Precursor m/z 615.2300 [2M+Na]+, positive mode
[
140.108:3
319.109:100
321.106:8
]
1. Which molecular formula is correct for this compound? C14H20N2O3S
2. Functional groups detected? amide, lactam, thioether, furan
3. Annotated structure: CSc1ccc(C(=O)NCC(C)N2CCCCC2=O)o1
4. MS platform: Bruker timsTOF Pro 2
5. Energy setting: 60 eV
6. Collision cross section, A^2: 251.2
